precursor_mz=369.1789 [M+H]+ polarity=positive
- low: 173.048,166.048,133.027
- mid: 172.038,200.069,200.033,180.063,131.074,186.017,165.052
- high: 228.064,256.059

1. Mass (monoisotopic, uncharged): 368.1712
2. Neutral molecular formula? C19H23F3N2O2
3. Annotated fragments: 256.059 C12H9F3NO2+, 228.064 C11H9F3NO+, 200.069 C10H9F3N+, 200.033 C9H5F3NO+, 186.017 C8H3F3NO+
4. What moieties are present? amide; lactam; benzene ring; piperidine; trifluoromethyl
5. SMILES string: CC1(C)CCCN(C(=O)c2cc(N3CCCC3=O)cc(C(F)(F)F)c2)C1
6. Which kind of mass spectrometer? Bruker timsTOF Pro 2
7. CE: 60 eV
8. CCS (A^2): 187.9
